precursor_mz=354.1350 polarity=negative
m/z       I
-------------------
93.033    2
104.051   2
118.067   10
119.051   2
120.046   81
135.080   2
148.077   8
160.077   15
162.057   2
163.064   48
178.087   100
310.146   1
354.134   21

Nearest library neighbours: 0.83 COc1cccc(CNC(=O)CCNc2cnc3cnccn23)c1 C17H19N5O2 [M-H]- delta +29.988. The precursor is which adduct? [M-H]-. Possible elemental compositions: C20H21NO5 (+0.9 ppm), C10H22ClF4N5O2 (+6.9 ppm), C9H22F4N5O3P (+7.4 ppm), C16H17N7O3 (+8.4 ppm), C17H25NO5S (-8.6 ppm); 64 CHNOPSFCl formulas within 10 ppm. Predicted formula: C20H21NO5. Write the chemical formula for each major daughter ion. 178.087 C10H12NO2-; 163.064 C9H9NO2-; 160.077 C10H10NO-; 148.077 C9H10NO-; 120.046 C7H6NO-; 118.067 C8H8N-. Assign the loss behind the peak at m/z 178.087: C10H8O3. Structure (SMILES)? COc1ccc(CNC(=O)CC2OCCc3ccccc32)cc1C(=O)O. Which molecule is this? 5-{[2-(3,4-dihydro-1H-2-benzopyran-1-yl)acetamido]methyl}-2-methoxybenzoic acid. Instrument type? Bruker timsTOF Pro 2. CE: 20/40/60 eV combined. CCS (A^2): 191.5.
